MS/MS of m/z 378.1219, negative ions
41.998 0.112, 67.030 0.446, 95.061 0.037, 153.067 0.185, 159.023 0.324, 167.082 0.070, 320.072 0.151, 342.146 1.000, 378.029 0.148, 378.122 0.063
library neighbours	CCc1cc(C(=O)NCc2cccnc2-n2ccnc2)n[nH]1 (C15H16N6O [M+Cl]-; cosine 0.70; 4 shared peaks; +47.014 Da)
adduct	[M+Cl]-
candidate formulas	C10H25N5O6S (-0.2 ppm), C14H25F3NO3P (+0.2 ppm), C18H21N3O4 (-2.1 ppm), C11H27ClN5O3P (-4.4 ppm); 25 CHNOPSFCl formulas within 5 ppm
formula	C18H21N3O4
fragments	342.146 C18H20N3O4-; 167.082 C8H11N2O2-; 153.067 C7H9N2O2-; 95.061 C5H7N2-; 67.030 C3H3N2-; 41.998 CNO-
neutral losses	ClH (hydrogen chloride) to 342.146
smiles	C1CCC2(C1)NC(=O)N(CC(=O)NC1c3ccccc3CC1O)C2=O
instrument	Orbitrap ID-X, MSn scans merged into one pseudo-MS2
collision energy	stepped or merged NCE 15/20/40/60
